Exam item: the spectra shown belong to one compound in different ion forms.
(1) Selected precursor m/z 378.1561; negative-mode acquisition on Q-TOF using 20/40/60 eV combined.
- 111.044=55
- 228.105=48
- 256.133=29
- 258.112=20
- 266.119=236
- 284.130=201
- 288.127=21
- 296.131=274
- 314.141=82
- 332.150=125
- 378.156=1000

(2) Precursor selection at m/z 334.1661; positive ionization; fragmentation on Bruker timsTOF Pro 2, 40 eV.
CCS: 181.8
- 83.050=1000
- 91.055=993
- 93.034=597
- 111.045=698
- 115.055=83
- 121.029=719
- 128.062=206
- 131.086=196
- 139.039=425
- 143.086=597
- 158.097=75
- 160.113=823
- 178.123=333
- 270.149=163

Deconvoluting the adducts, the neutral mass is 333.1579 from 378.1561 as [M+HCOO]-, 333.1588 from 334.1661 as [M+H]+.
1. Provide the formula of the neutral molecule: C18H23NO5
2. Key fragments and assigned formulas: from the [M+H]+ precursor, 160.113 C11H14N+; 121.029 C7H5O2+; 111.045 C6H7O2+; 91.055 C7H7+; 83.050 C5H7O+
3. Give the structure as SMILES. C1(O)CC(C(=O)N2CCC(CO)(c3ccccc3)C2)=CC(O)C1O
